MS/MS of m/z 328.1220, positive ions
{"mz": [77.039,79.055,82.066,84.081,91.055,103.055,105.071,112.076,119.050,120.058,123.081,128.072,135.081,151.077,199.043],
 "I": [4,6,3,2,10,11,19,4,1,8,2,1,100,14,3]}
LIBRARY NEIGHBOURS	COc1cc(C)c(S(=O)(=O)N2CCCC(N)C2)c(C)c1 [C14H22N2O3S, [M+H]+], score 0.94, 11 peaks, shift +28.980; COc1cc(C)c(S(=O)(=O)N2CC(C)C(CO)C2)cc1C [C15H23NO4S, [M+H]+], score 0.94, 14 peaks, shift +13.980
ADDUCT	[M+H]+
NEUTRAL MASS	327.1140
FORMULA	C15H21NO5S
FRAGMENTS	135.081 C9H11O+; 120.058 C8H8O+; 105.071 C8H9+; 103.055 C8H7+; 91.055 C7H7+
SMILES	COc1cc(C)c(S(=O)(=O)N2CCC(C(=O)O)CC2)cc1C
INSTRUMENT	Bruker timsTOF Pro 2
COLLISION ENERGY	40 eV
CCS	173.0
